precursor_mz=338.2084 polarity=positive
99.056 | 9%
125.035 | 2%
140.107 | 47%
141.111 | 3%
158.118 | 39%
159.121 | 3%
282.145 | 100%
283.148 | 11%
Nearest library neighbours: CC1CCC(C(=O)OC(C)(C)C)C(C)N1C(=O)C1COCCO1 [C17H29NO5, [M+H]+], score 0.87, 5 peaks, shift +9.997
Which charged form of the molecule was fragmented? [M+H]+
What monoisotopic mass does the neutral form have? 337.2002
Formula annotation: C17H27N3O4
State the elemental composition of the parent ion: C17H28N3O4+
Label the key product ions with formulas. 282.145 C13H20N3O4+; 158.118 C8H16NO2+; 140.107 C8H14NO+; 99.056 C4H7N2O+
Assigned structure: Cc1cc(NC(=O)N2CCCCC2CCC(=O)OC(C)(C)C)no1
Which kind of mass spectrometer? Bruker timsTOF Pro 2
Which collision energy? 20 eV
CCS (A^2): 182.7
